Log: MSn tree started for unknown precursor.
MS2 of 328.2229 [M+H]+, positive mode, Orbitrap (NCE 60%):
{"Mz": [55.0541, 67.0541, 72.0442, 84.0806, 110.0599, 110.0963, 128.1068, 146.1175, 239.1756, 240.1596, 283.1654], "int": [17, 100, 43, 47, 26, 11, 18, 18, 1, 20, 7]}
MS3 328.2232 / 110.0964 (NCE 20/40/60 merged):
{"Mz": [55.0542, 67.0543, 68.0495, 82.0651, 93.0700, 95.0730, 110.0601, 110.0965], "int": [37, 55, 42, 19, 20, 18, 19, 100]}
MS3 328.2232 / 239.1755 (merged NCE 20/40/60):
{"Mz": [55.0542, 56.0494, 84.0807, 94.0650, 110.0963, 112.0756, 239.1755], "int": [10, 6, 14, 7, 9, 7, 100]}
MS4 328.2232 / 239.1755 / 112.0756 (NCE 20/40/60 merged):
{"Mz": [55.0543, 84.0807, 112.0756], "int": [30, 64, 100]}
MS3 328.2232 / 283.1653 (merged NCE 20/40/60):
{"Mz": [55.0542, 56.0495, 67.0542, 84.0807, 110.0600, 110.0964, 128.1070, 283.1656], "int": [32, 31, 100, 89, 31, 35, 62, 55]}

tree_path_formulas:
C16H30N3O4+, minus C9H18N2O4 gives C7H12N+
C16H30N3O4+, minus C3H7NO2 gives C13H23N2O2+, minus C7H13NO gives C6H10NO+
C16H30N3O4+, minus C2H7N gives C14H23N2O4+
Which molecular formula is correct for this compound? C16H29N3O4
Can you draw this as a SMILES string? CN(C)C(=O)N1CCC(C(=O)N2CC(CO)OC(C)(C)C2)CC1
